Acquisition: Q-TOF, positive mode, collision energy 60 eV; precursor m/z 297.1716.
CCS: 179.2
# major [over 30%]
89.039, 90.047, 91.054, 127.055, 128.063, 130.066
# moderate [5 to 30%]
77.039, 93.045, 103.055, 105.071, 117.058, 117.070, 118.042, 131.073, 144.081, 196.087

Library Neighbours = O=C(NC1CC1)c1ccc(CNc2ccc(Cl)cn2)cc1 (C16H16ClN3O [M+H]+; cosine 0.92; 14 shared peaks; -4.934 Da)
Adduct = [M+H]+
Candidate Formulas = C17H20N4O (+2.1 ppm), C13H25FO6 (+2.7 ppm), C11H22F2N4O3 (-5.7 ppm), C14H24N4OS (-9.3 ppm); 20 CHNOPSFCl formulas within 10 ppm
Formula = C17H20N4O
Smiles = Cc1ccnc(N(C)Cc2ccc(C(=O)NC3CC3)cc2)n1
Name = N-cyclopropyl-4-{[methyl(4-methylpyrimidin-2-yl)amino]methyl}benzamide
